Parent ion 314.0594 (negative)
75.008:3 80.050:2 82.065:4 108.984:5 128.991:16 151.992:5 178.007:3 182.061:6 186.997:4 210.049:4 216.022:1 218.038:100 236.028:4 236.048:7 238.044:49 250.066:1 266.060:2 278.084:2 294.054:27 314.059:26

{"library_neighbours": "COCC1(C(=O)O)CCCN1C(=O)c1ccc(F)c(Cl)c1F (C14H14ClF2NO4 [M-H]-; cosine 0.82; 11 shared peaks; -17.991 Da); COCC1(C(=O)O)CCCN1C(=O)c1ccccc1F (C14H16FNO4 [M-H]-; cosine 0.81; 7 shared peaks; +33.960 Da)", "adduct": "[M-H]-", "candidate_formulas": "C14H15ClFNO4 (-2.2 ppm), C15H10F5NO (-5.0 ppm), C14H18ClNO3S (-9.3 ppm); 64 CHNOPSFCl formulas within 10 ppm", "formula": "C14H15ClFNO4", "fragments": "294.054 C14H13ClNO4-; 238.044 C12H10ClFNO-; 218.038 C12H9ClNO-", "smiles": "COCC1(C(=O)O)CCCN1C(=O)c1ccc(Cl)cc1F", "name": "1-(4-chloro-2-fluorobenzoyl)-2-(methoxymethyl)pyrrolidine-2-carboxylic acid", "instrument": "Bruker timsTOF Pro 2", "collision_energy": "stepped 20/40/60 eV", "ccs": "166.2"}
